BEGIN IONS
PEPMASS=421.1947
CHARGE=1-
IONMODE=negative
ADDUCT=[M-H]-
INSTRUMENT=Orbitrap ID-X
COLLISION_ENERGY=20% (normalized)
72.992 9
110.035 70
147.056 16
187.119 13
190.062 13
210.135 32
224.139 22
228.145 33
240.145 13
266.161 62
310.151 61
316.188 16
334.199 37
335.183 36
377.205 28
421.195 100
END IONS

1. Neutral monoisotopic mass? 422.2026
2. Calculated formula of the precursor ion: C17H25N8O5-
3. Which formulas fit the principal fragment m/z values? 310.151 C13H20N5O4-, 266.161 C12H20N5O2-, 110.035 C4H4N3O-
4. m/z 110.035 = C4H4N3O-
5. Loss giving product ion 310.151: C4H5N3O
6. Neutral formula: C17H26N8O5
7. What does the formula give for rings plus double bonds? 9
8. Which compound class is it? Carboxylic acids and derivatives
9. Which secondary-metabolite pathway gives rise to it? Carbohydrates; Nucleosides; Pyrimidine nucleos(t)ides
10. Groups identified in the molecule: carboxylic acid, amide, primary amine, guanidine, pyrimidine
11. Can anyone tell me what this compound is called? Blasticidin S
12. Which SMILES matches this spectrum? CN(CCC(N)CC(=O)NC1C=CC(n2ccc(N)nc2=O)OC1C(=O)O)C(=N)N
